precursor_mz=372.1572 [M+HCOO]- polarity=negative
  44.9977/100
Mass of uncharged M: 327.1583
Which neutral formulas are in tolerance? C13H24F3N3OS (-0.7 ppm), C9H23FN7O3P (+1.8 ppm), C18H21N3O3 (+2.2 ppm), C16H26NO4P (-2.9 ppm); 18 CHNOPSFCl formulas within 5 ppm
What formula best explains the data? C18H21N3O3
Q: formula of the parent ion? C19H22N3O5-
Rings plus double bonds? 10
Proposed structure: O=C(C1CC(=O)N(c2ccccc2)C1)N1CCN(C2CC2)C(=O)C1
Instrument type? Orbitrap ID-X
CE: NCE 20%
